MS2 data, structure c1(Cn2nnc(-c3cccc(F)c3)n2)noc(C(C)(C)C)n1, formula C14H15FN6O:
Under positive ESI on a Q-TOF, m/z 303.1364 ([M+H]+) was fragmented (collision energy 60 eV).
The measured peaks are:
122.041:100 108.080:6 102.034:4 95.061:7[C5H7N2+] 95.029:73[C6H4F+] 94.066:5 75.023:12[C6H3+] 74.016:9
